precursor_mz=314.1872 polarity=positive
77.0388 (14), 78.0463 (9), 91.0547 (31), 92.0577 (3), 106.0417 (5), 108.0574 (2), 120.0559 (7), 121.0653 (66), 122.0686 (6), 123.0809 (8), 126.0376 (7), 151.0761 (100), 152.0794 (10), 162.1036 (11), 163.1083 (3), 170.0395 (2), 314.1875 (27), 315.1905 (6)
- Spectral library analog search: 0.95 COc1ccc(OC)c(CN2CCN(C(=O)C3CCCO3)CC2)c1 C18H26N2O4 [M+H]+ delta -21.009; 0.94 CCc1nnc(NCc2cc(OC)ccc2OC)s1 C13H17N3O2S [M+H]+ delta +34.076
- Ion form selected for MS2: [M+H]+
- Mass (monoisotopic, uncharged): 313.1790
- Formula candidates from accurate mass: C11H23N9S (+0.7 ppm), C18H23N3O2 (+2.9 ppm), C13H24ClN7 (+5.6 ppm), C11H20FN9O (+7.8 ppm), C15H27N3O2S (-7.9 ppm); 26 CHNOPSFCl formulas within 10 ppm
- Elemental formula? C18H23N3O2
- Substructure-indicative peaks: 91.0547 = benzyl/tropylium; 77.0388 = phenyl
- Structure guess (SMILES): COc1ccc(OC)c(CNc2cccnc2N2CCCC2)c1
- Which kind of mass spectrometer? Bruker timsTOF Pro 2
- Energy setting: stepped 20/40/60 eV
- CCS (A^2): 176.8
